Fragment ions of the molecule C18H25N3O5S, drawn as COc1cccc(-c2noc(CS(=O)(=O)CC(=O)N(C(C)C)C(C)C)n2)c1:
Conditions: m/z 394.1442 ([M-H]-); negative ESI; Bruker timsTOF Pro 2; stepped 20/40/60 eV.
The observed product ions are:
major [> 30 %]	394.1434 [C18H24N3O5S-]
moderate [5–30 %]	96.0087,118.0302,173.0356 [C9H5N2O2-],188.0591,245.0570,293.0232 [C12H9N2O5S-]
minor [≤ 5 %]	100.0760 [C5H10NO-],142.1246 [C8H16NO-],189.0671 [C10H9N2O2-],252.0204
CCS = 193.6
